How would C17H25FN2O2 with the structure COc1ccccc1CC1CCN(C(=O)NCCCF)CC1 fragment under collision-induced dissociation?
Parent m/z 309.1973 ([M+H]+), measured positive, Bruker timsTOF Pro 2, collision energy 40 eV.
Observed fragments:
#Ion m/z, Height
121.0654, 1.00
206.1545, 0.59
91.0551, 0.55
147.0809, 0.21
98.0973, 0.13
93.0708, 0.13
161.0962, 0.08
84.0816, 0.03
135.0804, 0.03
174.1282, 0.02
189.1278, 0.02
146.0727, 0.02
204.1384, 0.02
Ion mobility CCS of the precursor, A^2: 178.8
